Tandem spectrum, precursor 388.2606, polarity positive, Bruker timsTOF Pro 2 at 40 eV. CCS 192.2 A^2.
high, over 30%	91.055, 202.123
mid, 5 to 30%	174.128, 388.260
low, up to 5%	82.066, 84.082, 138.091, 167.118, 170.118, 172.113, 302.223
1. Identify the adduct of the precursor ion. [M+H]+
2. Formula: C22H33N3O3
3. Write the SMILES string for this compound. COCCC(=O)N1CCC(NC(=O)C2CCN(Cc3ccccc3)CC2)CC1
